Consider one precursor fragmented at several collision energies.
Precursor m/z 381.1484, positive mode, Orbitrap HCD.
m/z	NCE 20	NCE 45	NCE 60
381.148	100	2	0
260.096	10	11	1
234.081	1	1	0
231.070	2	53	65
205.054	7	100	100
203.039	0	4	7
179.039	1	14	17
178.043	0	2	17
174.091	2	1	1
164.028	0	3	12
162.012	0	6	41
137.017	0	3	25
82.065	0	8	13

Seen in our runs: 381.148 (C19H21N6OS+) tops the low-energy scan, 205.054 (C9H9N4S+) tops the high-energy scan.
{"adduct": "[M+H]+", "formula": "C19H20N6OS", "smiles": "n1c(N2CCN(CC(=O)Nc3ccccc3)CC2)ccnc1-c1nccs1"}
